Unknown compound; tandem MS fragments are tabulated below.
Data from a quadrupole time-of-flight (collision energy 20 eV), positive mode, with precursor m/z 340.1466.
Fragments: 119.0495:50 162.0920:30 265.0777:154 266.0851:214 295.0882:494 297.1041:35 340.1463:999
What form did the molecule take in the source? [M+H]+. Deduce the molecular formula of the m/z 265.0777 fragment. C16H10FN2O+. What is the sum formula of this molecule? C19H18FN3O2. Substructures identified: amide, tertiary amine, benzene ring, aryl fluoride. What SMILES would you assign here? CN(C)Cc1cccc(C(=O)Nc2cc(-c3ccccc3F)on2)c1.
